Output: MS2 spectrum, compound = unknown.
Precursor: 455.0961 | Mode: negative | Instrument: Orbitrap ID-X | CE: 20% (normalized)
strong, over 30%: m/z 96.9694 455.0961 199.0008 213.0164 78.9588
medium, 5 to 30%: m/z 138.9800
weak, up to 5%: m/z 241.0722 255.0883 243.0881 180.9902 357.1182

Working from [M-H]-: M = 455.0961 + 1.0073 = 456.1034 Da.
182 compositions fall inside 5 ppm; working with C17H21N4O9P (-2.7 ppm; RDBE 10).
Major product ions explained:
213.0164 C5H10O7P-, loss of C12H10N4O2
199.0008 C4H8O7P-, loss of C13H12N4O2
138.9800 C2H4O5P-, loss of C15H16N4O4
96.9694 H2O4P-, loss of C17H18N4O5; dihydrogen phosphate
78.9588 O3P-, loss of C17H20N4O6; metaphosphate
Conclusion: flavin mononucleotide, C17H21N4O9P, Cc1cc2nc3c(=O)[nH]c(=O)nc-3n(CC(O)C(O)C(O)COP(=O)(O)O)c2cc1C.
Configuration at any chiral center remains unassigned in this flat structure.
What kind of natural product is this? Alkaloids; Pseudoalkaloids; pteridine alkaloids
In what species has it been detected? Homo sapiens
